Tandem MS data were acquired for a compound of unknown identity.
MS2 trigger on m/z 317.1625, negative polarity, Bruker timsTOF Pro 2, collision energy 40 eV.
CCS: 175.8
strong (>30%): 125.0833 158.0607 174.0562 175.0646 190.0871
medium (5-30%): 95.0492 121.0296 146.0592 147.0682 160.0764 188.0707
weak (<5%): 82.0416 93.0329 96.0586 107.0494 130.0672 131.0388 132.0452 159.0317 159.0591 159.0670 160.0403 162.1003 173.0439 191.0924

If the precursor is [M-H]-, then M = 317.1625 + 1.0073 = 318.1698 Da.
There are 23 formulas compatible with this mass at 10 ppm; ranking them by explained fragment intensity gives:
C16H22N4O3 +1.8 ppm, 99%
C9H19FN10O2 +6.7 ppm, 99%
C11H20F2N8O -9.5 ppm, 88%
Equal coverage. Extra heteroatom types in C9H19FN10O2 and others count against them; C16H22N4O3 stands (+1.8 ppm, RDBE 8).
Annotated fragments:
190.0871 C11H12NO2-, loss of C5H9N3O
188.0707 C11H10NO2-, loss of C5H11N3O
158.0607 C10H8NO-, loss of C6H13N3O2
125.0833 C5H9N4-, loss of C11H12O3
121.0296 C7H5O2-, loss of C9H16N4O
These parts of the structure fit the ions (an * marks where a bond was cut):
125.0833 *N(C)Cc1nc(C)n[nH]1
The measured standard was 3-(2,5-dimethoxyphenyl)-N-methyl-N-[(3-methyl-1H-1,2,4-triazol-5-yl)methyl]propanamide (C16H22N4O3), SMILES c1(OC)ccc(OC)c(CCC(=O)N(C)Cc2nc(C)n[nH]2)c1.
